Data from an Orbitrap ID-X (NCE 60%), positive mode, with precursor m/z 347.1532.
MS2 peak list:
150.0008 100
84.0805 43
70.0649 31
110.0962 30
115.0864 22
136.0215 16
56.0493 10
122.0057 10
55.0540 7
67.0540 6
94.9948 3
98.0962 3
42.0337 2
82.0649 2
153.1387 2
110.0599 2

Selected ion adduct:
[M+H]+
Formula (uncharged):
C17H22N4O2S
Canonical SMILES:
NC(=O)C1CCCN1C1CCN(C(=O)c2cc3ccsc3[nH]2)CC1
